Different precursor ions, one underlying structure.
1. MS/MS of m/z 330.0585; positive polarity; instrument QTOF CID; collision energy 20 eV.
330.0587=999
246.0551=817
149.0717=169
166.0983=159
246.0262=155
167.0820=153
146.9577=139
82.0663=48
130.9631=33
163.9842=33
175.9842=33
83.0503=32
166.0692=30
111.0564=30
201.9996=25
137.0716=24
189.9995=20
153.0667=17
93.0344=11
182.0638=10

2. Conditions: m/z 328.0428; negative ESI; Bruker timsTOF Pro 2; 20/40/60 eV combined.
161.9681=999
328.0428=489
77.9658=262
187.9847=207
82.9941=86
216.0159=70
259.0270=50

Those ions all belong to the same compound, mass 329.0512 from 330.0585 as [M+H]+; 329.0501 from 328.0428 as [M-H]-.
- Identify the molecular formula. C12H15N3O4S2
- Which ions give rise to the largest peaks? from the [M+H]+ precursor, 246.0551 C8H12N3O4S+; 246.0262 C9H12NO3S2+; 167.0820 C8H11N2O2+; 166.0983 C8H12N3O+; 149.0717 C8H9N2O+
- Best-matching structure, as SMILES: Cc1noc(C2CCC(CNS(=O)(=O)c3cccs3)O2)n1
